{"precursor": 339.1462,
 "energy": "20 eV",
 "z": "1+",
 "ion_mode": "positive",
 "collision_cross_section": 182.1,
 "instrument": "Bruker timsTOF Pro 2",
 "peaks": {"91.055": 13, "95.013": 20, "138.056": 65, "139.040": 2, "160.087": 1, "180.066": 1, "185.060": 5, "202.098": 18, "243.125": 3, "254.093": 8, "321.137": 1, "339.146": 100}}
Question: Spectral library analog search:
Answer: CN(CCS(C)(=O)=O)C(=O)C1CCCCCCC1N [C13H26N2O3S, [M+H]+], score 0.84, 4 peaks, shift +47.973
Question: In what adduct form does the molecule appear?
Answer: [M+H]+
Question: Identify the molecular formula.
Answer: C18H18N4O3
Question: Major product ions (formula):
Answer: 254.093 C14H12N3O2+; 202.098 C11H12N3O+; 138.056 C7H8NO2+; 95.013 C5H3O2+; 91.055 C7H7+
Question: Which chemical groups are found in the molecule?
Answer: amide, benzene ring, morpholine, furan
Question: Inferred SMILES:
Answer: O=C(c1ccoc1)N1CCOCC1c1ncn(Cc2ccccc2)n1
